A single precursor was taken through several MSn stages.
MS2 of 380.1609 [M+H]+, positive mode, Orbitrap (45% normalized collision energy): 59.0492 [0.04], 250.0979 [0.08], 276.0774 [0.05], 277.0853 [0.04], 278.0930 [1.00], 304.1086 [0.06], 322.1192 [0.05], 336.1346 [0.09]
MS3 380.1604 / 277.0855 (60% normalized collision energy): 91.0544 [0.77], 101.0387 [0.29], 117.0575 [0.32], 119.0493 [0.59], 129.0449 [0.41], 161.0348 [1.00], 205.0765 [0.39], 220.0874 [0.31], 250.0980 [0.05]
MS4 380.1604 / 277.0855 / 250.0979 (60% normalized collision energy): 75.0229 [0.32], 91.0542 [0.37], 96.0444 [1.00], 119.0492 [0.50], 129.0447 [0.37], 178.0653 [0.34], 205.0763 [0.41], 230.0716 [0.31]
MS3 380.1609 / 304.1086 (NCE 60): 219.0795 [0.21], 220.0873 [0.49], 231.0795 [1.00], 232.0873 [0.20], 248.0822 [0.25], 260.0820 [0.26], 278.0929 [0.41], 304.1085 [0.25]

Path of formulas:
C21H22N3O4+, minus C3H8O2 gives C18H14N3O2+
Candidate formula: C21H21N3O4. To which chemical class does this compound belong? Benzodiazines. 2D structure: C#Cc1cccc(Nc2ncnc3cc(OCCOC)c(OCCO)cc23)c1.
